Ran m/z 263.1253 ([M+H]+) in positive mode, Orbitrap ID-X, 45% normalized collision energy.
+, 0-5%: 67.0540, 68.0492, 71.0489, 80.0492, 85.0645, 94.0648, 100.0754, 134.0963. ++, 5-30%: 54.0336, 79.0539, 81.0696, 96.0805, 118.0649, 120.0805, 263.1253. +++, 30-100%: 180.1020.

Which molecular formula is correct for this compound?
C11H14N6O2
Predicted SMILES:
C1CCN(c2ccc3nnnn3n2)CC1CC(=O)O
